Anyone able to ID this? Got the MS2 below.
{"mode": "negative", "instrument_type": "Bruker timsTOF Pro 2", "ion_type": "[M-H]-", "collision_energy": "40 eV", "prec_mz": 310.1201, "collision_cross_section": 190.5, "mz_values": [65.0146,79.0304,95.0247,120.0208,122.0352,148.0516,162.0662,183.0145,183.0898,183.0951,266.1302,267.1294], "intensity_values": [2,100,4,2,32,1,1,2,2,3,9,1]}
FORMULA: C17H17N3O3
SMILES: CC1C(NC(=O)c2cnc(C(=O)O)cn2)CC1c1ccccc1
